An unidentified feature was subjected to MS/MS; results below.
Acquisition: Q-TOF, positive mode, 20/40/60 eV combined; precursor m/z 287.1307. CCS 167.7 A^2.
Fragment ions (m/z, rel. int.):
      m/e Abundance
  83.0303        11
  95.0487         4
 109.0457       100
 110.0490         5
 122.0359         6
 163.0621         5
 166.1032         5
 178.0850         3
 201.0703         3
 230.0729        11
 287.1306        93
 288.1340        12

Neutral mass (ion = [M+H]+): 287.1307 - 1.0073 = 286.1234 Da.
30 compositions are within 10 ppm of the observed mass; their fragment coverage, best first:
C15H15FN4O +1.5 ppm, 93%
C8H12F2N10 +6.9 ppm, 86%
C12H16F2N4O2 -2.5 ppm, 85%
C13H20FN2O2P -4.3 ppm, 85%
m/z 122.0359 cannot arise from C8H12F2N10, but from C15H15FN4O it is readily C5H4N3O+.
We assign C15H15FN4O, which fits the MS/MS peaks best (+1.5 ppm; RDBE = 10).
Going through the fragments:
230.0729 C12H9FN3O+, loss of C3H7N
166.1032 C10H13FN+, loss of C5H3N3O
163.0621 C7H7N4O+, loss of C8H9F
122.0359 C5H4N3O+, loss of C10H12FN
109.0457 C7H6F+, loss of C8H10N4O; fluorobenzyl
For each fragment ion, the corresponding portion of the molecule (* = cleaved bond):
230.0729 *c1ncncc1C(=O)N(*)Cc1ccc(F)cc1
166.1032 *N(Cc1ccc(F)cc1)C1CC1
122.0359 *C(=O)c1cncnc1N
109.0457 *Cc1ccc(F)cc1
Structure: Nc1ncncc1C(=O)N(Cc1ccc(F)cc1)C1CC1 (C15H15FN4O).
